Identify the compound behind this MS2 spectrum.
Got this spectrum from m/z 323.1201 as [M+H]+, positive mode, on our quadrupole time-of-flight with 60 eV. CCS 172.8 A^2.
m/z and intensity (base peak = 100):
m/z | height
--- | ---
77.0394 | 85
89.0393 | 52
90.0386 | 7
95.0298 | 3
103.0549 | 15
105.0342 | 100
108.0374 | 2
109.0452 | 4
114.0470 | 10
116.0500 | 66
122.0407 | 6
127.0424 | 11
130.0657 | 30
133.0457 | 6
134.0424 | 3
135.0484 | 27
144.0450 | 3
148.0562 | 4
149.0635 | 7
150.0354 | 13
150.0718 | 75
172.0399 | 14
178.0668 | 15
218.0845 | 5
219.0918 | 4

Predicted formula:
C19H15FN2O2
What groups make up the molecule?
amide; benzene ring; aryl fluoride
Tentative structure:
O=C(c1cc(-c2ccccc2)on1)N1CCCc2cccc(F)c21
Common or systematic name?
8-fluoro-1-(5-phenyl-1,2-oxazole-3-carbonyl)-1,2,3,4-tetrahydroquinoline
